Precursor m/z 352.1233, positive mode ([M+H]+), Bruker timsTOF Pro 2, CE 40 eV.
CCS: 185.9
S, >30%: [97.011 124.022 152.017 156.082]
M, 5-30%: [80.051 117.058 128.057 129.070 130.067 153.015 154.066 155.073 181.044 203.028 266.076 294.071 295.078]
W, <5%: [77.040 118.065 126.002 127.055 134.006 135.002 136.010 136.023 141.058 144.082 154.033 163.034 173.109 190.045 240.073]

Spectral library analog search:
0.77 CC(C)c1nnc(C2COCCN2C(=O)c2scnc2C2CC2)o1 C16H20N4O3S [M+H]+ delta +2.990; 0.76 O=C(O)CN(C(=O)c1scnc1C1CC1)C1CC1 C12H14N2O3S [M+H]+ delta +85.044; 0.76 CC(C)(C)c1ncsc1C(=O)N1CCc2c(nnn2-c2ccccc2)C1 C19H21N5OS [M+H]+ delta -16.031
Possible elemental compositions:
C10H19ClFN9S (+1.0 ppm), C18H17N5OS (+1.8 ppm), C13H12F3N9 (-2.1 ppm), C11H21ClF3N3O4 (-3.5 ppm), C14H25NO5S2 (-4.0 ppm); 79 CHNOPSFCl formulas within 10 ppm
Based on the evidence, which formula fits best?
C18H17N5OS
Give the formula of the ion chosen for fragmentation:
C18H18N5OS+
Do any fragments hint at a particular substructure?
77.040 = phenyl
Structure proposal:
O=C(c1scnc1C1CC1)N1CCc2c(nnn2-c2ccccc2)C1
What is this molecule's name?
4-cyclopropyl-5-{1-phenyl-1H,4H,5H,6H,7H-[1,2,3]triazolo[4,5-c]pyridine-5-carbonyl}-1,3-thiazole
